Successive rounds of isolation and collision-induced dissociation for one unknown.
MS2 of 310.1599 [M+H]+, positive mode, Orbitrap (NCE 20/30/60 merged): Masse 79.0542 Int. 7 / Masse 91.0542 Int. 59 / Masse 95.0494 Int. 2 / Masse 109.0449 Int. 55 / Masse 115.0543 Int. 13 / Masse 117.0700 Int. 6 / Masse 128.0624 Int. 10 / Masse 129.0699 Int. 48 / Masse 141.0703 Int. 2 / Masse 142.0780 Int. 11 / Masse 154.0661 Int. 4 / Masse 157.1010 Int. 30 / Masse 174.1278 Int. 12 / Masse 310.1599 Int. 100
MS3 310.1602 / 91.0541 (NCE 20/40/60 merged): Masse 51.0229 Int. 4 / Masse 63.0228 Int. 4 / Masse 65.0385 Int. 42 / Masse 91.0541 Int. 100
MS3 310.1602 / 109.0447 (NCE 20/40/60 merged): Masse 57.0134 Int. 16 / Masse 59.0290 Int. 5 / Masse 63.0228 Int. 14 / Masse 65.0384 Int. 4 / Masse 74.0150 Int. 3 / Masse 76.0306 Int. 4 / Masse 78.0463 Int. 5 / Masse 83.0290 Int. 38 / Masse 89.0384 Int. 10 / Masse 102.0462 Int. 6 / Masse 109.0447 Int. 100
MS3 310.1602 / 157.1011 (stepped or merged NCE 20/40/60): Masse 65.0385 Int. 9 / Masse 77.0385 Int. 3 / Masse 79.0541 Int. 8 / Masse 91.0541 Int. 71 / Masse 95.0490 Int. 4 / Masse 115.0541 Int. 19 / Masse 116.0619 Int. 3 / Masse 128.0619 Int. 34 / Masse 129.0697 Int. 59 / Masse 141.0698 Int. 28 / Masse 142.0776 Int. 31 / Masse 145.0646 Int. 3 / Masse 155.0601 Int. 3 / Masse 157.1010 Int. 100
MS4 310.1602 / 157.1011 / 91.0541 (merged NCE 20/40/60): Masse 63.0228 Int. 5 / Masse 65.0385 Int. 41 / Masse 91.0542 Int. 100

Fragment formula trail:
C20H21FNO+, minus C13H14FNO gives C7H7+
C20H21FNO+, minus C13H15NO gives C7H6F+
C20H21FNO+, minus C8H8FNO gives C12H13+, minus C5H6 gives C7H7+
formula	C20H20FNO
smiles	O=C(Cc1ccc(F)cc1)N1CC2(CC(c3ccccc3)C2)C1
